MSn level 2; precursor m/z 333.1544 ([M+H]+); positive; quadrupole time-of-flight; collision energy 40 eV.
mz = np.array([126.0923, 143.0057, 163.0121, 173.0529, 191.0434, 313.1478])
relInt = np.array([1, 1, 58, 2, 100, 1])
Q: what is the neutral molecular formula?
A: C14H19F3N4O2
Q: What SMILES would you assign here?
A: CCn1cc(C(=O)N2CC3OCCN(C)C3C2)c(C(F)(F)F)n1
